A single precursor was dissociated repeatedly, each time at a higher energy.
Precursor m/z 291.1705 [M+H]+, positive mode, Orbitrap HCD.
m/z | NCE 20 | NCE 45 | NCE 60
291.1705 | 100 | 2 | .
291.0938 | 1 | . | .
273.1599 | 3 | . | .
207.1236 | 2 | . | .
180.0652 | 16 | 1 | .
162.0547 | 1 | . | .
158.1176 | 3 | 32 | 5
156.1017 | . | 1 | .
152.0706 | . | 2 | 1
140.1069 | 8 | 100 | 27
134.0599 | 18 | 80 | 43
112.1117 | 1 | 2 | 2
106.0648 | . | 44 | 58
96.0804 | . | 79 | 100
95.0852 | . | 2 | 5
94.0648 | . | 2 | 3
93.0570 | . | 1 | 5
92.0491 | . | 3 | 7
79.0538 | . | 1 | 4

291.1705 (C16H23N2O3+) is most intense at low collision energy but is overtaken by 96.0804 (C6H10N+) at high collision energy.
FRAGMENTS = 158.1176 C8H16NO2+, 140.1069 C8H14NO+, 134.0599 C8H8NO+, 106.0648 C7H8N+, 96.0804 C6H10N+
FORMULA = C16H22N2O3
SMILES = O=C(O)CCC1CCCN(C(=O)CCc2cccnc2)C1
